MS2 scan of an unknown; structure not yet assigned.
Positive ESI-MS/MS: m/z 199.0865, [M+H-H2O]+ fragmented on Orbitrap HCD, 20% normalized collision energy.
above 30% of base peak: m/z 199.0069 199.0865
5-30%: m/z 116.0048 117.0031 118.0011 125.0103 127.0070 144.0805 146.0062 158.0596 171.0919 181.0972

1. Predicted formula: C12H12N2O2
2. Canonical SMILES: Cc1cccc(-c2nc(C(=O)O)c(C)[nH]2)c1
